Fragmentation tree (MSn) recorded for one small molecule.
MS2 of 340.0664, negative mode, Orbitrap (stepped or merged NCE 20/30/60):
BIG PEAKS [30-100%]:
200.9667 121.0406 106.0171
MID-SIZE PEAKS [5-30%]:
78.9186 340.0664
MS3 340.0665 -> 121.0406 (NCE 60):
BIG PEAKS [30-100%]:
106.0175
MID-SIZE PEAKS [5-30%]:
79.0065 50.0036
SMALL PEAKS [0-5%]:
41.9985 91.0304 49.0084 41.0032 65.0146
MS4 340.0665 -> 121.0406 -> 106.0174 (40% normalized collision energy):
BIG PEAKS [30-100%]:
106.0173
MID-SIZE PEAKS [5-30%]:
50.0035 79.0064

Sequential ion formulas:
C14H19BrN3O2- -(C8H14BrNO)-> C6H5N2O- -(CH3)-> C5H2N2O-
Which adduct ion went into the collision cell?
[M-H]-
Molecular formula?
C14H20BrN3O2
Can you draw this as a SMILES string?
CC(C)C1(CNC(=O)Nc2cc(=O)n(C)cc2Br)CC1
